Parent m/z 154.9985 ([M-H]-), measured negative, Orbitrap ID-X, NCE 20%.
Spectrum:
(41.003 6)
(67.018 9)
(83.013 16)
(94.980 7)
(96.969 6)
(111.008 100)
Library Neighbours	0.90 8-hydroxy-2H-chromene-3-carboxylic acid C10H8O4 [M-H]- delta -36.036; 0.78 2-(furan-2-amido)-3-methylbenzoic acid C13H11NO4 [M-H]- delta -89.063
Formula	C6H4O5
Fragments	111.008 C5H3O3-, 83.013 C4H3O2-, 67.018 C4H3O-
Class	Furoic acid and derivatives
Groups	carboxylic acid; furan
Name	2,5-Furandicarboxylic acid
Smiles	O=C(O)c1ccc(C(=O)O)o1
